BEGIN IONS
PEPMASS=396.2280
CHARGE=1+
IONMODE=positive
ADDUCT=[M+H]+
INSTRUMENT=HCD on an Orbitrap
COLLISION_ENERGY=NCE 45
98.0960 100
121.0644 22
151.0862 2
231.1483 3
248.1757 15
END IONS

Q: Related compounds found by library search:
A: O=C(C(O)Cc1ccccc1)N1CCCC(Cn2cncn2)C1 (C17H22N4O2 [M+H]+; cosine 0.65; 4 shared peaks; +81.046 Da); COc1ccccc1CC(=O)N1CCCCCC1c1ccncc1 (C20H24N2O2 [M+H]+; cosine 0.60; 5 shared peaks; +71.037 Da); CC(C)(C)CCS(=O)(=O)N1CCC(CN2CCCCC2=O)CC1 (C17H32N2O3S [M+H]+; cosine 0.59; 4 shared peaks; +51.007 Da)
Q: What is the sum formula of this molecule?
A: C23H29N3O3
Q: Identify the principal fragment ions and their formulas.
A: 248.1757 C14H22N3O+; 121.0644 C8H9O+; 98.0960 C6H12N+
Q: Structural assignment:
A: COc1ccccc1CC(=O)N1CCC(Cn2nc3c(cc2=O)CCCC3)CC1
